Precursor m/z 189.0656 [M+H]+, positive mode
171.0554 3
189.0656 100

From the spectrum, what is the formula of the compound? C10H8N2O2
Molecular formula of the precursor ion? C10H9N2O2+
Can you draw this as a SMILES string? O=C(O)c1cn(-c2ccccc2)cn1
Molecule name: 1-Phenyl-1H-imidazole-4-carboxylic acid
Instrument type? Orbitrap ID-X
Energy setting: NCE 20
